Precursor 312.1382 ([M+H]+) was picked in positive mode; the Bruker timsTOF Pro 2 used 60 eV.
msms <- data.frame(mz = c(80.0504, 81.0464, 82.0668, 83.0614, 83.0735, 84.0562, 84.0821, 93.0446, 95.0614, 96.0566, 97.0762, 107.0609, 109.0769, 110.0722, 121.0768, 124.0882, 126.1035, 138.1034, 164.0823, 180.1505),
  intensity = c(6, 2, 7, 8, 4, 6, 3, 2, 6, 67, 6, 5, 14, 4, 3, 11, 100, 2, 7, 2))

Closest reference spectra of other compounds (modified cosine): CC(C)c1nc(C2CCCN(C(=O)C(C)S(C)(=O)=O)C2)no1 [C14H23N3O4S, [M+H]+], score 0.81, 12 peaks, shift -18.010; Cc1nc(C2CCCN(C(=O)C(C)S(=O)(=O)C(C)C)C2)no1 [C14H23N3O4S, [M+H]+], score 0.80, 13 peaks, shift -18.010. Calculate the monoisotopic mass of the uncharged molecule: 311.1304. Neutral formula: C14H21N3O3S. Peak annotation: 126.1035 C6H12N3+, 124.0882 C6H10N3+, 109.0769 C6H9N2+. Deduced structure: C1CC1c1nc(C2CCCN(S(=O)(=O)CCC=C)C2)no1.
